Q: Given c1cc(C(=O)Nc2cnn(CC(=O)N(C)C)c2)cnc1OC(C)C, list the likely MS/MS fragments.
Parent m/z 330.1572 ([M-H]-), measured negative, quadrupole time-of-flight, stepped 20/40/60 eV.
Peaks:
93.022 8
173.035 25
215.059 5
244.096 27
288.112 10
330.158 100
